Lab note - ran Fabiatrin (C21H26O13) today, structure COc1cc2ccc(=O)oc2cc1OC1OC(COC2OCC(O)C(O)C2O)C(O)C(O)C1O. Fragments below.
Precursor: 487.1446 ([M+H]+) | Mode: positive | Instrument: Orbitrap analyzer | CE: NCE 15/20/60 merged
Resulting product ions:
193.0495 100 C10H9O4+
355.1019 17 C16H19O9+
133.0282 11 C8H5O2+
178.0262 5 C9H6O4+
165.0547 2 C9H9O3+
137.0595 2
